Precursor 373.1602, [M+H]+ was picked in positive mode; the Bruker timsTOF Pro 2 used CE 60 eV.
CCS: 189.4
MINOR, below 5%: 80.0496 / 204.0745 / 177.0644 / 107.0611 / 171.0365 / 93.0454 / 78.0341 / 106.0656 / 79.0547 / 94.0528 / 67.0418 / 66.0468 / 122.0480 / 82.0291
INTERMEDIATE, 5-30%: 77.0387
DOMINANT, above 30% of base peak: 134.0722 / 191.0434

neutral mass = 372.1522
precursor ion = C15H20F3N6O2+
formula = C15H19F3N6O2
groups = amide; methoxy; pyrazole; trifluoromethyl
smiles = COCc1nc2n(n1)CC(NC(=O)c1cn(CC(F)(F)F)nc1C)CC2
